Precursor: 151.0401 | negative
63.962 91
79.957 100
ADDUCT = [M-H]-
FORMULA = C8H8O3
PRECURSOR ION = C8H7O3-
INSTRUMENT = Orbitrap ID-X
COLLISION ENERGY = NCE 60%
